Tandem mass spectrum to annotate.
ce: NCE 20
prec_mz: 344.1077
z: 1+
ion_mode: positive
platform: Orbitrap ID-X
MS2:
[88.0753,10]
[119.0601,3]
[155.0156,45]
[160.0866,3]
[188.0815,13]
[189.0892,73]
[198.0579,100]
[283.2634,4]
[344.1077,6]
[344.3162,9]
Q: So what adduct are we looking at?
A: [M+H]+
Q: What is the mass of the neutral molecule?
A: 343.0991
Q: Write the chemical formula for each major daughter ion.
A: 198.0579 C9H12NO2S+, 189.0892 C10H11N3O+, 188.0815 C10H10N3O+, 155.0156 C7H7O2S+
Q: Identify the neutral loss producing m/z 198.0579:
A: C8H6N2O
Q: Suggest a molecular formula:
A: C17H17N3O3S
Q: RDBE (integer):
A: 11
Q: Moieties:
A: sulfonamide; benzene ring
Q: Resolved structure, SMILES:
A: Cc1ccc(S(=O)(=O)N(C)Cc2nc(-c3ccccc3)no2)cc1
Q: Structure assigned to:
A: N,4-dimethyl-N-[(3-phenyl-1,2,4-oxadiazol-5-yl)methyl]benzenesulfonamide
